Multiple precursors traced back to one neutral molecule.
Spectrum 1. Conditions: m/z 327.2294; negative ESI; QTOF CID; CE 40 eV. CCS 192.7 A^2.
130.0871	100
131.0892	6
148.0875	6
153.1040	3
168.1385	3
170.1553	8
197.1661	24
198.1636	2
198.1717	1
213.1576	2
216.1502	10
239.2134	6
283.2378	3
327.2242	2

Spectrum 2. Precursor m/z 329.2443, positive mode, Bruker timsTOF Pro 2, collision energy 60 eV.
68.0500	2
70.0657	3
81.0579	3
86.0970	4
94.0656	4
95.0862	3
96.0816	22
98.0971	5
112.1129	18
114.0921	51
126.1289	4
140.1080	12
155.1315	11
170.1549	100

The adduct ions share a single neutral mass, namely 328.2367 from 327.2294 as [M-H]-; 328.2370 from 329.2443 as [M+H]+.
FORMULA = C17H32N2O4
FRAGMENTS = from the [M-H]- precursor, 239.2134 C14H27N2O-; 197.1661 C11H21N2O-; 170.1553 C10H20NO-; 168.1385 C10H18NO-; 130.0871 C6H12NO2-
SMILES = CC(C)CC(NC(=O)C(C(C)C)N1CC(C)OC(C)C1)C(=O)O
